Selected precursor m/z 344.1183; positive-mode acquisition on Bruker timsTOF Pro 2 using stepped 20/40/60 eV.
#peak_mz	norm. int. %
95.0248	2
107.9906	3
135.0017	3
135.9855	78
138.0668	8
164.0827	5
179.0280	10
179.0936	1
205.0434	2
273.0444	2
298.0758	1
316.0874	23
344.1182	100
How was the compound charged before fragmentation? [M+H]+. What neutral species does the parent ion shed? C2H4 (ethylene) to 316.0874. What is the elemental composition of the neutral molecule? C16H17N5O2S. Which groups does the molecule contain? amide; aniline nitrogen; nitrile; piperazine; thiophene; pyrimidine. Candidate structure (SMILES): CCOc1ccnc(N2CCN(C(=O)c3sccc3C#N)CC2)n1.
